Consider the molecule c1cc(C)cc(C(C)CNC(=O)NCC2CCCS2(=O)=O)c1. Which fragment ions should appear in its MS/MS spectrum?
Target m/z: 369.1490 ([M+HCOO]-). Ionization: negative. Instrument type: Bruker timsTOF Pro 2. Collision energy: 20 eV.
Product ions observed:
#m/z,Abundance %
148.0431,15
191.1191,60
323.1064,4
323.1453,100
323.1581,15
369.1468,20
CCS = 190.2
